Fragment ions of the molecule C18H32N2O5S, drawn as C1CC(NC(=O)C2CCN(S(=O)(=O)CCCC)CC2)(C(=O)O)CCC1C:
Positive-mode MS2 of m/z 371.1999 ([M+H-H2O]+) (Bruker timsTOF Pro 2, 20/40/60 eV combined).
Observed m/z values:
82.065 = 3% "C5H8N+", 84.081 = 14% "C5H10N+", 95.086 = 16% "C7H11+", 112.113 = 100% "C7H14N+", 150.059 = 14% "C5H12NO2S+", 204.106 = 18% "C9H18NO2S+", 232.101 = 11% "C10H18NO3S+", 343.206 = 55% "C17H31N2O3S+"
CCS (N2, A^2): 186.3
